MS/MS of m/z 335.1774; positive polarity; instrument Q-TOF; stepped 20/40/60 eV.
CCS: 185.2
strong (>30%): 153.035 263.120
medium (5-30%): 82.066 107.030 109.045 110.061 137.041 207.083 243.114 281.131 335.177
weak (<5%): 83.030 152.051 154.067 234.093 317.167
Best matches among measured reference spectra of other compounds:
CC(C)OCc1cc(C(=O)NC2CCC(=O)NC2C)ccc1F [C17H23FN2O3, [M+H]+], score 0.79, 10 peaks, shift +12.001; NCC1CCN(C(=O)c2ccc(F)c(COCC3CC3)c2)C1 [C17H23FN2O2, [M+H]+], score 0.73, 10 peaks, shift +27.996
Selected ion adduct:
[M+H]+
Molecular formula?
C18H23FN2O3
Which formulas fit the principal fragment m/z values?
263.120 C14H16FN2O2+; 153.035 C8H6FO2+; 137.041 C8H6FO+
Identify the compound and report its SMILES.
O=C1CCC(CCNC(=O)c2ccc(F)c(COCC3CC3)c2)N1
Which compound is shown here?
3-[(cyclopropylmethoxy)methyl]-4-fluoro-N-[2-(5-oxopyrrolidin-2-yl)ethyl]benzamide
